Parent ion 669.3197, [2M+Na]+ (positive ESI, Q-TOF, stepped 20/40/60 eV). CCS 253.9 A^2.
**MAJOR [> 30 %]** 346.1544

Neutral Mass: 323.1645
Formula: C16H22FN3O3
